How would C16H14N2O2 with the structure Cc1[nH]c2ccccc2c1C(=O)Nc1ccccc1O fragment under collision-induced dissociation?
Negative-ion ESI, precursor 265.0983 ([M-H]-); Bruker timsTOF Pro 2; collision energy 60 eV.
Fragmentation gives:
mz[107.0385] = 142 "C6H5NO-"; mz[108.0461] = 175 "C6H6NO-"; mz[115.0422] = 41 "C8H5N-"; mz[129.0590] = 389 "C9H7N-"; mz[130.0666] = 1000 "C9H8N-"; mz[134.0254] = 89 "C7H4NO2-"; mz[155.0628] = 60 "C10H7N2-".
